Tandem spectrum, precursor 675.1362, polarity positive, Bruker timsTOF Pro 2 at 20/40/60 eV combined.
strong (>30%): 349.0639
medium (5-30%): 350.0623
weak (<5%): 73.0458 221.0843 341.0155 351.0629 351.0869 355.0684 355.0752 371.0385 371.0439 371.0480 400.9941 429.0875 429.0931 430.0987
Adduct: [2M+Na]+
Neutral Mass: 326.0737
Formula: C14H15FN2O4S
Smiles: C1CCC(C(=O)O)N(S(=O)(=O)Cc2ccc(F)cc2C#N)C1
